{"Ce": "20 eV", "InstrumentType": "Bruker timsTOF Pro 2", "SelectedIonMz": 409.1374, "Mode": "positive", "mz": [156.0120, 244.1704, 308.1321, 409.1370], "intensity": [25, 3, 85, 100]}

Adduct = [M+H]+
Formula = C18H24N4O3S2
Smiles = CC(CC(=O)Nc1ccc(S(=O)(=O)Nc2nncs2)cc1)C1CCCCC1
